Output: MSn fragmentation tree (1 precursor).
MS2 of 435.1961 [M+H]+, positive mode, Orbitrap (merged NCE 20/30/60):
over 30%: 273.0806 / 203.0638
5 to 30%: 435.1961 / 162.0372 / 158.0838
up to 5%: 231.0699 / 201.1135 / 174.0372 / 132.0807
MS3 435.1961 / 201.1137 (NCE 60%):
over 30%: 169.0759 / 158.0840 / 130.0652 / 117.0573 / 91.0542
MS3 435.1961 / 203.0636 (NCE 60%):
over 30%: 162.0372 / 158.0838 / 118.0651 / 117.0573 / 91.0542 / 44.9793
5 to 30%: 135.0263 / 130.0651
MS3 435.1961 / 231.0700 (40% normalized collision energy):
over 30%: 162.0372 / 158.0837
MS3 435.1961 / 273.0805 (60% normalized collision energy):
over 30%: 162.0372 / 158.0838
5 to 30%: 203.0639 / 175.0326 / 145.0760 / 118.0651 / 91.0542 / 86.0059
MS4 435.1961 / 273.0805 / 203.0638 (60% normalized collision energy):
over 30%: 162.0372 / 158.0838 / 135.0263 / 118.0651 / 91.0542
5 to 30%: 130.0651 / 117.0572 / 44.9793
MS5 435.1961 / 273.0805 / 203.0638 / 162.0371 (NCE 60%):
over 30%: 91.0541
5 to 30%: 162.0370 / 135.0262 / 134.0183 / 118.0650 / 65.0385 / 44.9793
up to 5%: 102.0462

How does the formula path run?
C23H27N6OS+, minus C12H14N2OS gives C11H13N4+
C23H27N6OS+, minus C12H16N4O gives C11H11N2S+
C23H27N6OS+, minus C12H16N2O gives C11H11N4S+
C23H27N6OS+, minus C10H14N2 gives C13H13N4OS+, minus C2H2N2O gives C11H11N2S+, minus C2H3N gives C9H8NS+
What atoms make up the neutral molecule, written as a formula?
C23H26N6OS
Identify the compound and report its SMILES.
Cc1ccc(N2CCn3c(SCC(=O)N4CCN(c5ccccc5)CC4)nnc32)cc1
